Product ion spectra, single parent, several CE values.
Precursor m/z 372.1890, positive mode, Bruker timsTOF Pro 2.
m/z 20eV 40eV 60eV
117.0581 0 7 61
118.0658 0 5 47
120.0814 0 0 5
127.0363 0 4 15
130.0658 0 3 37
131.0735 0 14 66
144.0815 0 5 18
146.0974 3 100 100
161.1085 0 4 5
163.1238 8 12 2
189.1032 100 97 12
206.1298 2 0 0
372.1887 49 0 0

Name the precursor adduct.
[M+H]+
Which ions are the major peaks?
189.1032 C11H13N2O+; 127.0363 C7H5F2+
Neutral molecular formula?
C21H23F2N3O
Can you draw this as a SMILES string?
O=C(NCC1(c2ccc(F)cc2F)CC1)N1CCC(c2ccccn2)CC1
